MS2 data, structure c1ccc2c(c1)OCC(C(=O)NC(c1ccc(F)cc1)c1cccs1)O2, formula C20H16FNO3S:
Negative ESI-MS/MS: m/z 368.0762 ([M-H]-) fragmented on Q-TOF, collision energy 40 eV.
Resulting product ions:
W (0-5%)	82.996; 93.034; 93.037; 135.046
M (5-30%)	108.022; 121.030
S (30-100%)	109.030
